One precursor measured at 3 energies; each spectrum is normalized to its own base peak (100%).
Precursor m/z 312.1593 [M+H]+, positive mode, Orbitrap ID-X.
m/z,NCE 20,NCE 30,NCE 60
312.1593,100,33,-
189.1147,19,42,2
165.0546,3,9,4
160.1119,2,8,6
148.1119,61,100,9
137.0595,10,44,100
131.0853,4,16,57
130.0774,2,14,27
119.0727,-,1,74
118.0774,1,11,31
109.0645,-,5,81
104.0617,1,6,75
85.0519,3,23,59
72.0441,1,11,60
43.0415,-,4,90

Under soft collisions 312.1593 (C19H22NO3+) leads; under hard collisions 137.0595 (C8H9O2+) leads.
- Which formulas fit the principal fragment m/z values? 189.1147 C12H15NO+; 148.1119 C10H14N+; 137.0595 C8H9O2+; 131.0853 C10H11+; 130.0774 C10H10+; 119.0727 C8H9N+; 118.0774 C9H10+; 109.0645 C7H9O+
- Anyone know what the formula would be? C19H21NO3
- SMILES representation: COc1ccc(OCC(=O)N2CCC(c3ccccc3)C2)cc1
